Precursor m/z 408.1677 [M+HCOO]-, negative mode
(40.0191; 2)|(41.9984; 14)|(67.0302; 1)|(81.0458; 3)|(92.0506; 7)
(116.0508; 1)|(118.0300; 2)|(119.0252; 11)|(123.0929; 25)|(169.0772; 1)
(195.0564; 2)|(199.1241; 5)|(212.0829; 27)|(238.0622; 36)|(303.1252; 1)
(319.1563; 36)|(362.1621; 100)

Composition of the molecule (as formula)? C20H21N5O2
Label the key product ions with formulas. 362.1621 C20H20N5O2-, 238.0622 C13H8N3O2-, 212.0829 C12H10N3O-
Which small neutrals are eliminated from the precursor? CH2O2 (formic acid from the adduct) to 362.1621
Structure, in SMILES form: CC(C)(C)c1cc(C(=O)Nc2cccc(C(=O)Nc3ccncc3)c2)n[nH]1
Which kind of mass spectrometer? Orbitrap ID-X, MSn scans merged into one pseudo-MS2
Collision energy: stepped or merged NCE 15/20/40/60
